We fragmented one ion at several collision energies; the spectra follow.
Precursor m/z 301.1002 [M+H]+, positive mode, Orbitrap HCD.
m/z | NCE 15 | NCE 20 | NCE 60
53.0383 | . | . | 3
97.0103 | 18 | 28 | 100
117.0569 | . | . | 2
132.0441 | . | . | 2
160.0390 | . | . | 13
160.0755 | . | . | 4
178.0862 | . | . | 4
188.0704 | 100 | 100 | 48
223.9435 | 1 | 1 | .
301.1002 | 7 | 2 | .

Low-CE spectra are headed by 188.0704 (C11H10NO2+); high-CE spectra are headed by 97.0103 (C5H5S+).
{"fragments": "188.0704 C11H10NO2+, 160.0390 C9H6NO2+, 97.0103 C5H5S+", "formula": "C16H16N2O2S", "smiles": "CCN1C(=O)Cc2cc(C(=O)NCc3cccs3)ccc21", "name": "1-ETHYL-2-OXO-N-[(THIOPHEN-2-YL)METHYL]-2,3-DIHYDRO-1H-INDOLE-5-CARBOXAMIDE"}
